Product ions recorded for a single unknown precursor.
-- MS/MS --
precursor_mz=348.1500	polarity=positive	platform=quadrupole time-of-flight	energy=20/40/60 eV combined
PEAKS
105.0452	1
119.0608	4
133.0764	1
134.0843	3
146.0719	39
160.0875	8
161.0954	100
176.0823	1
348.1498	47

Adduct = [M+H]+
Formula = C16H21N5O2S
Smiles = Cc1nc2cc(NS(=O)(=O)c3cn(CC(C)C)cn3)ccc2n1C
Name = N-(1,2-dimethyl-1H-1,3-benzodiazol-5-yl)-1-(2-methylpropyl)-1H-imidazole-4-sulfonamide
